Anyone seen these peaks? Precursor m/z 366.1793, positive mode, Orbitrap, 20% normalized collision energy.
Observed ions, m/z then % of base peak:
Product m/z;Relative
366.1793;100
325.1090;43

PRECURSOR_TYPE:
[M+Na]+
Calculate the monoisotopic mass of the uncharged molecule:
343.1896
Which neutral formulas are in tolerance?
C11H27ClFN7O2 (+0.6 ppm), C13H31Cl2N5O (-1.4 ppm), C19H25N3O3 (+1.4 ppm), C15H29F3NO2P (+3.7 ppm); 19 CHNOPSFCl formulas within 5 ppm
Provide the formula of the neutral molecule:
C19H25N3O3
